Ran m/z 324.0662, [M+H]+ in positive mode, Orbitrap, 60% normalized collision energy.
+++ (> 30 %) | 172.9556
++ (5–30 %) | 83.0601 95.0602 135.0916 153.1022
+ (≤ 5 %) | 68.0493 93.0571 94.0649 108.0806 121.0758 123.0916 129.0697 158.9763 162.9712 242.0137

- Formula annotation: C15H15Cl2N3O
- Proposed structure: Cc1cnn(CC2CN(C(=O)c3cc(Cl)cc(Cl)c3)C2)c1
